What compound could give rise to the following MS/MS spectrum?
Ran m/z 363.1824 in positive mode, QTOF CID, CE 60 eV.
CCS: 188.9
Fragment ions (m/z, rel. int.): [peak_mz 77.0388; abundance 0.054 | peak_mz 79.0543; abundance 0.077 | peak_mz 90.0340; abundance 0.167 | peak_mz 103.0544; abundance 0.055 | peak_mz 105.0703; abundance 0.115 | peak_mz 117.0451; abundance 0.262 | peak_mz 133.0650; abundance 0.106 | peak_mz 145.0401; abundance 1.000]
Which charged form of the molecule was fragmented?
[M+H]+
What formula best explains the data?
C21H22N4O2
Output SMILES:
CCc1ccc(C(=O)N2CCN(C(=O)c3cnn4ccccc34)CC2)cc1
